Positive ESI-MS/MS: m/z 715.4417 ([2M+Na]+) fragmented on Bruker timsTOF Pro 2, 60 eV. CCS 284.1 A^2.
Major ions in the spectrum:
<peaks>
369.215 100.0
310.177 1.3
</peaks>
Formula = C20H30N2O3
Smiles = COc1ccc(C(CC(=O)NC2CCCCCCC2)NC(C)=O)cc1
